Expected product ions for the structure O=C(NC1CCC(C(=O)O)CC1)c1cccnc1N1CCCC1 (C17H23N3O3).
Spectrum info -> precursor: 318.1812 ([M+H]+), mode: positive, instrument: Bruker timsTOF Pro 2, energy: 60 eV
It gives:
masses: [78.034, 93.045, 103.055, 106.029, 117.058, 118.054, 119.060, 121.040, 128.050, 129.053, 130.066, 131.063, 133.040, 142.053, 147.056, 155.061, 156.069, 157.076, 160.063, 175.087]
heights: [19.0, 5.2, 8.4, 11.8, 6.3, 11.0, 6.1, 7.0, 15.0, 8.8, 61.0, 18.1, 6.9, 10.5, 16.0, 15.7, 73.3, 100.0, 5.0, 15.5]
